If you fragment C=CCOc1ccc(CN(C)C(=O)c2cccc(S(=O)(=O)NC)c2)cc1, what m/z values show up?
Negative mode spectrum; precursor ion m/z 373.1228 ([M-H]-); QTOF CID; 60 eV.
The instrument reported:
strong (>30%): 134.062 [C8H8NO-]
medium (5-30%): 92.990 [CH3NO2S-] 93.997 [CH4NO2S-] 118.030 169.020 [C7H7NO2S-] 198.023 [C8H8NO3S-]
weak (<5%): 64.971 [HO2S-] 105.059 [C7H7N-]
